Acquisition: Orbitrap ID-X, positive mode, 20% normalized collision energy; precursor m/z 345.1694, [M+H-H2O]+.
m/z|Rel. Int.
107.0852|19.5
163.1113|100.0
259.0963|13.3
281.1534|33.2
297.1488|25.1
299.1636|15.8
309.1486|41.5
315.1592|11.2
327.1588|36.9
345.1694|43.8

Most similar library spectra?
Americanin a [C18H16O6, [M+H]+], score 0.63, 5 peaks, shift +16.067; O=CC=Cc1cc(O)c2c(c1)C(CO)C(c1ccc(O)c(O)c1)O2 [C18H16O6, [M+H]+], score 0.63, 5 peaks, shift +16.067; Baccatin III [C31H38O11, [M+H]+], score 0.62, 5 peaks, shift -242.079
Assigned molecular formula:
C20H26O6
Which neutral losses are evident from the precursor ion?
H2O (water) to 327.1588, H4O2 (two waters) to 309.1486
rdbe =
8
Class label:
Lipids and lipid-like molecules / Prenol lipids
State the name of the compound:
Nodosin
Give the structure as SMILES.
C=C1C(=O)C23CC1CC(O)C2C12COC(O)C1C(C)(C)CCC2OC3=O
